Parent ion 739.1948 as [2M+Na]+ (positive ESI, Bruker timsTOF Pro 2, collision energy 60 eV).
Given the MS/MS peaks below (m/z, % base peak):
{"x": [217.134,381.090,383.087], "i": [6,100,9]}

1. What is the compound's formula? C15H22N2O4S2
2. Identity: 1-[2-(oxolan-2-yl)ethanesulfonyl]-4-(thiophene-3-carbonyl)piperazine
3. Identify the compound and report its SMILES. O=C(c1ccsc1)N1CCN(S(=O)(=O)CCC2CCCO2)CC1
